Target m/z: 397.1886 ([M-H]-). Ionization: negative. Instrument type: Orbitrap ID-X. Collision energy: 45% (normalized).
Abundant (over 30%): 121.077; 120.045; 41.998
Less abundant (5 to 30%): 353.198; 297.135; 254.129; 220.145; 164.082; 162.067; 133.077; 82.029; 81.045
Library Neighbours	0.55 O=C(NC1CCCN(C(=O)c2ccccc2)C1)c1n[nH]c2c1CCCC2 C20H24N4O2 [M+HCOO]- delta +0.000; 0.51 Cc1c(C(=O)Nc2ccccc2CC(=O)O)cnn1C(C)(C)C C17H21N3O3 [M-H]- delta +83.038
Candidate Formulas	C16H29F3N4O2S (-1.1 ppm), C21H26N4O4 (+1.2 ppm), C18H33ClF2N2OS (-2.9 ppm), C11H27FN10O3S (-3.4 ppm), C19H31FN4S2 (-3.9 ppm); 44 CHNOPSFCl formulas within 5 ppm
Formula	C21H26N4O4
Diagnostic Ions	41.998 = cyanate
Groups	carboxylic acid; amide; lactam; benzene ring; pyrazole
Smiles	Cn1cc(C2C(CNC(=O)c3cccc(C(=O)O)c3)CC(=O)N2C(C)(C)C)cn1
Name	rac-3-({[(2R,3S)-1-tert-butyl-2-(1-methyl-1H-pyrazol-4-yl)-5-oxopyrrolidin-3-yl]methyl}carbamoyl)benzoic acid
